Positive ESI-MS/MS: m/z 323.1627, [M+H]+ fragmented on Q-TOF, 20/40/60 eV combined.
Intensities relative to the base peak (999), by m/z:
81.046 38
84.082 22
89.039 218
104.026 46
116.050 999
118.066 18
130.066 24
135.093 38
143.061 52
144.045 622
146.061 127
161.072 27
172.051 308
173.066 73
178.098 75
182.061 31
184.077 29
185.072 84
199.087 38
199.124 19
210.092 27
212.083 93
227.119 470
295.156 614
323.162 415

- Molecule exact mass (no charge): 322.1542
- Which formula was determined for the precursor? C17H19N6O+
- Fragment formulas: 212.083 C12H10N3O+, 178.098 C9H12N3O+, 172.051 C9H6N3O+, 146.061 C9H8NO+, 144.045 C9H6NO+, 116.050 C8H6N+, 89.039 C7H5+, 81.046 C4H5N2+
- Propose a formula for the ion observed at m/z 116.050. C8H6N+
- Precursor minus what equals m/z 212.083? C5H9N3
- Formula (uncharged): C17H18N6O
- What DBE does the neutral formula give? 12
- Functional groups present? amide, benzene ring, piperidine, pyrazole
- Assigned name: 3-(1H-pyrazol-1-yl)-1-[2-(1H-1,2,3-triazol-1-yl)benzoyl]piperidine
- Proposed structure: O=C(c1ccccc1-n1ccnn1)N1CCCC(n2cccn2)C1
